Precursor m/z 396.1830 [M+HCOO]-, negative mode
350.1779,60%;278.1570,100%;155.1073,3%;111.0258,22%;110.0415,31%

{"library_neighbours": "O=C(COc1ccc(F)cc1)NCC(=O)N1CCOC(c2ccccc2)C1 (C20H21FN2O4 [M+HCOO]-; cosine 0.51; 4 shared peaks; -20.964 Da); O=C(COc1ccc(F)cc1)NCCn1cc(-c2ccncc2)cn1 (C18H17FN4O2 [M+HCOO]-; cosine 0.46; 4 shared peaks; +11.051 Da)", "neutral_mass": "351.1846", "formula": "C19H26FNO4", "smiles": "O=C(NCC1CCC2(CCOCC2)C1O)C(C)Oc1cccc(F)c1", "name": "rac-2-(3-fluorophenoxy)-N-{[(1R,2S)-1-hydroxy-8-oxaspiro[4.5]decan-2-yl]methyl}propanamide", "instrument": "Bruker timsTOF Pro 2", "collision_energy": "stepped 20/40/60 eV", "ccs": "190.6"}
